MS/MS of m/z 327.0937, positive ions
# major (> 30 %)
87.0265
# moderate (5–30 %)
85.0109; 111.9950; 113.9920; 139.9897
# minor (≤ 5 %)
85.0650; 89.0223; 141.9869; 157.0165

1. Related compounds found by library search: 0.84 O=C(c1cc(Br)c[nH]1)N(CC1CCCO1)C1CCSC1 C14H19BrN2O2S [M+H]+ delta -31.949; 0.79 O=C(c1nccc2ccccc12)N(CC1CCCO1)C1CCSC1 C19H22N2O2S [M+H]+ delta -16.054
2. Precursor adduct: [M+H]+
3. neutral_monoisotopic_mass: 326.0856
4. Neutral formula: C15H19ClN2O2S
5. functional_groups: amide, thioether, pyridine, aryl chloride
6. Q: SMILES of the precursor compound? c1cc(C(=O)N(CC2CCCO2)C2CCSC2)ncc1Cl
7. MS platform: Bruker timsTOF Pro 2
8. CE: 40 eV
9. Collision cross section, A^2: 173.6
